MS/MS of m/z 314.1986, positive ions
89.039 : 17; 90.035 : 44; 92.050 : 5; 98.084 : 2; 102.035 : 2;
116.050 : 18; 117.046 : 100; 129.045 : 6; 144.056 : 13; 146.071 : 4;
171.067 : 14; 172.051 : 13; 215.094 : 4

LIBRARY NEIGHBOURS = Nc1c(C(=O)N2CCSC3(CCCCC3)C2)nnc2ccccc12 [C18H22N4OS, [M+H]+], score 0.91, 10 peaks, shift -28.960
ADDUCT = [M+H]+
CANDIDATE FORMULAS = C17H23N5O (+3.4 ppm), C9H27N7O3S (+5.5 ppm), C13H29ClFN3O2 (-6.1 ppm), C14H27N5OS (-7.4 ppm), C12H23F4N5 (+7.6 ppm); 15 CHNOPSFCl formulas within 10 ppm
FORMULA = C17H23N5O
SMILES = C(=O)(c1nnc2ccccc2c1N)N1CCN(C)CC1C(C)C
INSTRUMENT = Bruker timsTOF Pro 2
COLLISION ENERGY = 60 eV
CCS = 175.3
